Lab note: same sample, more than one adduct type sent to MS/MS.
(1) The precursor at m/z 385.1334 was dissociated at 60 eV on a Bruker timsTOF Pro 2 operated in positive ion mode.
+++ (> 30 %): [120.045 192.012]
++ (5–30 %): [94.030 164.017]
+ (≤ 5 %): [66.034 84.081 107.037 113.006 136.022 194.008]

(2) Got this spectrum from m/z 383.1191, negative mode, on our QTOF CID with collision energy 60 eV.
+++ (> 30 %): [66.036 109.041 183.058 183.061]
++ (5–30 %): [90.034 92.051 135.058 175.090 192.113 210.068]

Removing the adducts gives 384.1261 from 385.1334 as [M+H]+, 384.1264 from 383.1191 as [M-H]-.
Formula: C19H20N4O3S
Fragments: from the [M+H]+ precursor, 192.012 C9H6NO2S+, 164.017 C8H6NOS+, 120.045 C7H6NO+, 94.030 C5H4NO+, 84.081 C5H10N+
Smiles: Cc1ccc(-c2nc(C(=O)N3CCC(NC(=O)c4ccc[nH]4)CC3)cs2)o1
